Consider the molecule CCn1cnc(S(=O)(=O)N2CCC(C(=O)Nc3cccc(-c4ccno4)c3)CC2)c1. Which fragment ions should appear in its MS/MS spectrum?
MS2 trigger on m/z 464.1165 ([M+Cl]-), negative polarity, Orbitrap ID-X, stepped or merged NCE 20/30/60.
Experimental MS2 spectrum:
moderate (5-30%):
159.0225 / 146.0021 / 464.1161 / 117.0452 / 95.0608 [C5H7N2-]
intense (30-100%):
174.0333 / 428.1396 [C20H22N5O4S-] / 159.0555
